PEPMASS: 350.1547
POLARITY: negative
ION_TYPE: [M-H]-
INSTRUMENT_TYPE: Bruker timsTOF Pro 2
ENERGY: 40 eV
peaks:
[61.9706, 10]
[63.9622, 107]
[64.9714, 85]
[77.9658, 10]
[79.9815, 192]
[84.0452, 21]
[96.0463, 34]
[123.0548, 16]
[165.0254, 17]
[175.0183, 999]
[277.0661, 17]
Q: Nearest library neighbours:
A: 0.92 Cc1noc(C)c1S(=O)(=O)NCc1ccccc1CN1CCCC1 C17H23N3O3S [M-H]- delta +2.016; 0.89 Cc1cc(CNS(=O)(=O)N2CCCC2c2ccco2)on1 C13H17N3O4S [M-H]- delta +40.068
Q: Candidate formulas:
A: C15H19F2N7O (+0.2 ppm), C17H25N3O3S (+0.9 ppm), C17H25F4NS (-6.9 ppm); 48 CHNOPSFCl formulas within 10 ppm
Q: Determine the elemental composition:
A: C17H25N3O3S
Q: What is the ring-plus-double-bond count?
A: 7
Q: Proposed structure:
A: CCN(CC)Cc1ccccc1CNS(=O)(=O)c1c(C)noc1C
